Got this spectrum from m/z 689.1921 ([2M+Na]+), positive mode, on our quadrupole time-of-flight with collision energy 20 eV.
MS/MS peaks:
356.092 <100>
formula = C17H16FNO5
